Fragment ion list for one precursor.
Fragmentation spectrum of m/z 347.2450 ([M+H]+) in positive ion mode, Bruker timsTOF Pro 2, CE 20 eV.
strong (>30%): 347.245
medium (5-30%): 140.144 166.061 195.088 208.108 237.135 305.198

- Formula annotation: C19H30N4O2
- Structure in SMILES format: CC1CCCC(N2CC(C(=O)Nc3ccnn3C(C)C)CC2=O)C1C
